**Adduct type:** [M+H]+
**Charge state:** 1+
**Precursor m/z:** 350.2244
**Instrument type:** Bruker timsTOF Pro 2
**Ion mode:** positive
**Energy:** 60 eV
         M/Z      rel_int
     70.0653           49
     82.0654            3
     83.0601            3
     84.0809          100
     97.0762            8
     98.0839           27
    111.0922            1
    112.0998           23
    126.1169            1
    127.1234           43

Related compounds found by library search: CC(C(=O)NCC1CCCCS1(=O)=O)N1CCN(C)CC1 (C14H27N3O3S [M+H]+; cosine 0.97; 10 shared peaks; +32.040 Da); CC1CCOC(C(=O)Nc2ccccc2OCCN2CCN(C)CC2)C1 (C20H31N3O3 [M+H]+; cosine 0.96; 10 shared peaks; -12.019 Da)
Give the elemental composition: C19H28FN3O2
Which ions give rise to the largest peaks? 127.1234 C7H15N2+; 112.0998 C6H12N2+; 98.0839 C5H10N2+; 84.0809 C5H10N+; 70.0653 C4H8N+
Best-matching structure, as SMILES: CC(C(=O)Nc1ccc(F)cc1OC1CCCC1)N1CCN(C)CC1
